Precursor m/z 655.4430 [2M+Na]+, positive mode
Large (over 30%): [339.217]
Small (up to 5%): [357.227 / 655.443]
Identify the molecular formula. C18H28N4O
Ion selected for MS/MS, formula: C36H56N8NaO2+
Which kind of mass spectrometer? Bruker timsTOF Pro 2
Energy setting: 20 eV
Collision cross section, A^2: 269.9
